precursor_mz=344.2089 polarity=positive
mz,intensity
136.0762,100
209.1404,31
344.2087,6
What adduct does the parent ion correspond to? [M+H]+. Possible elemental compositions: C18H25N5O2 (+2.3 ppm), C18H33NOS2 (+3.7 ppm), C13H26ClN9 (+4.8 ppm), C15H29N5O2S (-7.5 ppm); 28 CHNOPSFCl formulas within 10 ppm. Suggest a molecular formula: C18H25N5O2. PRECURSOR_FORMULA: C18H26N5O2+. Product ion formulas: 209.1404 C10H17N4O+, 136.0762 C8H10NO+. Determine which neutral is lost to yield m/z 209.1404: C8H9NO. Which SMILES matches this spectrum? c1(C2CN(C(=O)c3cc[nH]c3C(C)C)CC2C(N)=O)cnn(C)c1C. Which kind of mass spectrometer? Bruker timsTOF Pro 2. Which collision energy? 20 eV. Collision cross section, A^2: 185.4.
